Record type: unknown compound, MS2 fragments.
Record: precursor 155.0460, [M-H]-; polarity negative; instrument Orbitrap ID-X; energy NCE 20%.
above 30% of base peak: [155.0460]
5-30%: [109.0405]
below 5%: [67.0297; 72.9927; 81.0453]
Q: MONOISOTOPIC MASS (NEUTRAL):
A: 156.0535
Q: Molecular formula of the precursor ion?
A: C6H7N2O3-
Q: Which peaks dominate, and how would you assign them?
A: 109.0405 C5H5N2O-; 72.9927 C2HO3-
Q: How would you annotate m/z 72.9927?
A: C2HO3-
Q: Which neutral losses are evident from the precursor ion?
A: CH2O2 (formic acid (or H2O + CO)) to 109.0405
Q: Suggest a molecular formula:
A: C6H8N2O3
Q: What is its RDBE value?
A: 4
Q: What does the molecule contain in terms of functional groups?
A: carboxylic acid, alcohol, imidazole
Q: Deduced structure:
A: Cn1cncc1C(O)C(=O)O
